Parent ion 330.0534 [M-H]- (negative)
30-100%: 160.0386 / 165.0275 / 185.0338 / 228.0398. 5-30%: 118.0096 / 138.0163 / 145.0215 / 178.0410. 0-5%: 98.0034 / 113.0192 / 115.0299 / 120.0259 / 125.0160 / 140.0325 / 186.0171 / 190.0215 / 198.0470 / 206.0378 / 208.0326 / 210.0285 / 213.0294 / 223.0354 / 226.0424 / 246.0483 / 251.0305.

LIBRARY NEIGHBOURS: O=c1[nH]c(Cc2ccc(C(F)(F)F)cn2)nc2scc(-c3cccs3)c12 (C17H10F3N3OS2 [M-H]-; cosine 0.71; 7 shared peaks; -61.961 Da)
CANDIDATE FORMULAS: C13H12F3N3O2S (+1.3 ppm), C11H17F3NO3PS (-3.7 ppm), C11H16ClF2NO6 (-8.3 ppm), C12H20Cl2FNO2S (+9.3 ppm), C7H13Cl2F2N9 (-9.7 ppm); 83 CHNOPSFCl formulas within 10 ppm
FORMULA: C13H12F3N3O2S
FRAGMENTS: 185.0338 C8H4F3N2-; 165.0275 C8H3F2N2-; 160.0386 C7H5F3N-
GROUPS: amide, alcohol, pyridine, thiazole, trifluoromethyl
SMILES: Cc1ncc(C(F)(F)F)cc1C(=O)Nc1nc(CCO)cs1
INSTRUMENT: Bruker timsTOF Pro 2
COLLISION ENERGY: 60 eV
CCS: 171.1
